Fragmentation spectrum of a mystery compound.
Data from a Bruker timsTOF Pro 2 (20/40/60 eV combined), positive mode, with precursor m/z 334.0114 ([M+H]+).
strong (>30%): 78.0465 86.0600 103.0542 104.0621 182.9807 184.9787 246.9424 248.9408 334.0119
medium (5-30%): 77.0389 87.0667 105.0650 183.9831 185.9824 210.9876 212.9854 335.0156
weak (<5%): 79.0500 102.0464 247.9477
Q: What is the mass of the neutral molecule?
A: 333.0034
Q: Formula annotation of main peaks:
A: 182.9807 C8H8Br+, 104.0621 C8H8+, 103.0542 C8H7+
Q: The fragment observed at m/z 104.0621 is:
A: C8H8+
Q: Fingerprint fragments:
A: 77.0389 = phenyl
Q: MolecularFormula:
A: C12H16BrNO3S
Q: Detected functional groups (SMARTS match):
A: sulfonamide, benzene ring, morpholine, aryl bromide
Q: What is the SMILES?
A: c1(C)cc(C)c(Br)cc1S(=O)(=O)N1CCOCC1
